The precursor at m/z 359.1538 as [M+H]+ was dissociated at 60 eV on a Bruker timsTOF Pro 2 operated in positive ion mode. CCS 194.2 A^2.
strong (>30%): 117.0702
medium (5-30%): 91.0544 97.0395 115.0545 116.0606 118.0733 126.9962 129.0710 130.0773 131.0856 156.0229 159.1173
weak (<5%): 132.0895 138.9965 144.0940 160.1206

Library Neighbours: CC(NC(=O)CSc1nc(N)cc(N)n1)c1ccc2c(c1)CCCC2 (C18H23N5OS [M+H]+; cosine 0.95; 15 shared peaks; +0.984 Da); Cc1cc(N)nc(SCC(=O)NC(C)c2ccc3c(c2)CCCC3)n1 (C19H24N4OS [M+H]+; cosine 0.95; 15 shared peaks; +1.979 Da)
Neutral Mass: 358.1463
Formula: C18H22N4O2S
Diagnostic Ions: 91.0544 = benzyl/tropylium
Smiles: CC(NC(=O)CSc1nc(N)cc(=O)[nH]1)c1ccc2c(c1)CCCC2
